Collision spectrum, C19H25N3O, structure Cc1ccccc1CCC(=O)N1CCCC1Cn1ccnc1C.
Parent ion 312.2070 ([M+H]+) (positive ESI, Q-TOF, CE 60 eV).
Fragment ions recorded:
#M/Z | I | Annotation
77.039 | 0.10 | C6H5+
79.055 | 0.11 | C6H7+
82.065 | 0.02 | C5H8N+
84.081 | 0.12 | C5H10N+
103.055 | 0.10 | C8H7+
105.070 | 1.00 | C8H9+
119.086 | 0.03 | C9H11+
230.155 | 0.02 | C15H20NO+
Collision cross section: 166.0
